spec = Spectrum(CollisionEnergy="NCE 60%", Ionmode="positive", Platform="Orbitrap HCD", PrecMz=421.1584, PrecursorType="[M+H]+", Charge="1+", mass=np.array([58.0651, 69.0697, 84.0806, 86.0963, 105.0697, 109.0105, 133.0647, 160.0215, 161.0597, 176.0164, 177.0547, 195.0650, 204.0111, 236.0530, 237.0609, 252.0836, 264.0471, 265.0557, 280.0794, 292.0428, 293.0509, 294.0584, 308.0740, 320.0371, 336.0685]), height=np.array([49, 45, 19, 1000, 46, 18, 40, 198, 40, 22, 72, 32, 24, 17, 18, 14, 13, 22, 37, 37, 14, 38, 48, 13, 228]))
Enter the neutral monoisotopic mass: 420.1508
Can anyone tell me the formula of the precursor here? C24H25N2O3S+
MS2 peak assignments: 336.0685 C19H14NO3S+, 308.0740 C18H14NO2S+, 86.0963 C5H12N+, 69.0697 C5H9+, 58.0651 C3H8N+
Note: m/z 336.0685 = C19H14NO3S+
Which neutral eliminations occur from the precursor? C5H11N (piperidine) to 336.0685
Elemental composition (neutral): C24H24N2O3S
Double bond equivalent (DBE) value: 14
Class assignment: 1-benzopyrans
Functional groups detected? phenol, tertiary amine, benzene ring, piperidine, thiazole
Can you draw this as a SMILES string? CCc1cc2c(=O)c(-c3nc4ccccc4s3)coc2c(CN2CCCCC2)c1O
Assigned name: SZL P1-41
